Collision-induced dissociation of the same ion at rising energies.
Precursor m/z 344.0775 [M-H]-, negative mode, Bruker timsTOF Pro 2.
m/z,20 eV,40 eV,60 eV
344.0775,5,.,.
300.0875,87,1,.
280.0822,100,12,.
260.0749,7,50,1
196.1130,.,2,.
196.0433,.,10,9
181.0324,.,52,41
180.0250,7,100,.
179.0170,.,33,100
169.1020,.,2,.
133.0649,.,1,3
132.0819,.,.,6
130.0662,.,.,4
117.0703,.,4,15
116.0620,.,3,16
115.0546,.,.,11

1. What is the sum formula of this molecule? C15H17F2NO4S
2. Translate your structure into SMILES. O=C(O)C1CN(S(=O)(=O)c2ccc3c(c2)CCC3)CCC1(F)F
